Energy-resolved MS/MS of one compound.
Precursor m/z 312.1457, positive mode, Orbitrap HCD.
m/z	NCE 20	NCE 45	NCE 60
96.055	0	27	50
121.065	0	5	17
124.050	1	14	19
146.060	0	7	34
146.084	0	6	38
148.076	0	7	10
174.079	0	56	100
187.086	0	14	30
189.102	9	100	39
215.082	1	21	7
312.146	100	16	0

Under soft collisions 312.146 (C16H18N5O2+) leads; under hard collisions 174.079 (C10H10N2O+) leads.
Question: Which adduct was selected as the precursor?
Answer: [M+H]+
Question: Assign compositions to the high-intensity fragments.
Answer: 215.082 C12H11N2O2+, 189.102 C11H13N2O+, 187.086 C11H11N2O+, 174.079 C10H10N2O+, 146.084 C9H10N2+, 124.050 C5H6N3O+, 96.055 C4H6N3+
Question: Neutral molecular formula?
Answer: C16H17N5O2
Question: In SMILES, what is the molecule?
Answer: COc1ccc(-c2cc(C(=O)Nc3cnn(C)c3)n(C)n2)cc1
